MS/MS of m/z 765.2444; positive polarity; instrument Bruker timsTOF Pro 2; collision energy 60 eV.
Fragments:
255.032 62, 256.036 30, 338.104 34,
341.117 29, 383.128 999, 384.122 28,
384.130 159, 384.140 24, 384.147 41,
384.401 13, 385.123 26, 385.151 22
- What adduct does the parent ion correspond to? [2M+H]+
- Based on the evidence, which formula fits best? C20H19ClN4O2
- What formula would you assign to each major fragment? 255.032 C14H8ClN2O+
- Any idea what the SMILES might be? NC(=O)C1CCCCN1C(=O)c1ccc2ncn(-c3ccc(Cl)cc3)c2c1
